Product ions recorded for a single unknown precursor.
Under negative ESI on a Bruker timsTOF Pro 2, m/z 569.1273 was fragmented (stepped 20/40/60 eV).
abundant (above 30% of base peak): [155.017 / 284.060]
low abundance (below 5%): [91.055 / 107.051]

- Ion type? [2M-H]-
- Formula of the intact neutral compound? C12H15NO5S
- Structural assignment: CC1(O)CN(S(=O)(=O)c2cccc(CC(=O)O)c2)C1
